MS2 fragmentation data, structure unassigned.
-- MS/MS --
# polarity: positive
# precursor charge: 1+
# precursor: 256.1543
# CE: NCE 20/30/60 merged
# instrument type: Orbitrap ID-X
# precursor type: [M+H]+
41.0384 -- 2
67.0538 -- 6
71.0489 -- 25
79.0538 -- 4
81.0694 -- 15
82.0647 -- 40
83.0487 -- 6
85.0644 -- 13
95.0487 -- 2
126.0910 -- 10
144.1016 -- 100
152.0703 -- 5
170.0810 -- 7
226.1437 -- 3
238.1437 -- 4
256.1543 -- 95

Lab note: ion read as [M+H]+, so M = 256.1543 - 1.0073 = 255.1470 Da.
How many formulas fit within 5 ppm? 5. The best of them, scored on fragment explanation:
C13H21NO4 -0.1 ppm, 100%
C11H23F2NOS +0.7 ppm, 22%
C8H22ClN5O2 +3.2 ppm, 0%
C7H22N5O3P +3.9 ppm, 61%
Record: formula C13H21NO4; mass accuracy -0.1 ppm; RDBE 4; chosen by fragment support.
MS2 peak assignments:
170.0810 C8H12NO3+, loss of C5H10O
144.1016 C7H14NO2+, loss of C6H8O2
126.0910 C7H12NO+, loss of C6H10O3
85.0644 C5H9O+, loss of C8H13NO3
82.0647 C5H8N+, loss of C8H14O4
81.0694 C6H9+, loss of C7H13NO4
71.0489 C4H7O+, loss of C9H15NO3
Each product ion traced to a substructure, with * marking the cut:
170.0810 *C(=O)N1CCC(CC(=O)O)CC1
144.1016 *N1CCC(CC(=O)O)CC1
85.0644 *CC1CCCO1
82.0647 *C1CCN(*)CC1
The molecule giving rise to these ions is O=C(O)CC1CCN(C(=O)CC2CCCO2)CC1 (C13H21NO4).
